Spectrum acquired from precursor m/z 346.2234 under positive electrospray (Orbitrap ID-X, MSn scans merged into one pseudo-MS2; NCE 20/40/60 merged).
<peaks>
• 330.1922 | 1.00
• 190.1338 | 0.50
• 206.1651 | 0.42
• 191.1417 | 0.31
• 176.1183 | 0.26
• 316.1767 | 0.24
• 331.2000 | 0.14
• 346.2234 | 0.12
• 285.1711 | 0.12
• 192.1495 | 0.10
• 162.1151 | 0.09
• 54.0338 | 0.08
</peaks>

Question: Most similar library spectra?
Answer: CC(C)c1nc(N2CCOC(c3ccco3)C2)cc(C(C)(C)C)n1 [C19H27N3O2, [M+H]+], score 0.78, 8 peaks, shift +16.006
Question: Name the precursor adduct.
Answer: [M+H]+
Question: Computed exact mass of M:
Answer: 345.2165
Question: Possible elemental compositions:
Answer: C18H35NOS2 (+0.3 ppm), C18H27N5O2 (-1.0 ppm), C13H28ClN9 (+1.5 ppm), C13H27F4N5O (+2.8 ppm); 10 CHNOPSFCl formulas within 5 ppm
Question: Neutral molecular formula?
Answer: C18H27N5O2
Question: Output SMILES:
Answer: O=C1NC(=O)C2(CCCN(c3cc(C(C)(C)C)nc(C(C)C)n3)C2)N1
